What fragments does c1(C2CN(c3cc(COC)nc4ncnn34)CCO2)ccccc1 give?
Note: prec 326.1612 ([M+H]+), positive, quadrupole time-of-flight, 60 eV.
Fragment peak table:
[
[175.0861, 1.00]
[121.0517, 0.87]
[148.0718, 0.58]
[174.0782, 0.45]
[134.0595, 0.40]
[95.0361, 0.38]
[80.0505, 0.37]
[133.0513, 0.33]
[120.0565, 0.32]
[161.0699, 0.29]
[106.0409, 0.27]
[162.0778, 0.25]
[107.0485, 0.25]
[105.0460, 0.24]
[109.0520, 0.19]
[103.0552, 0.19]
]
CCS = 179.1
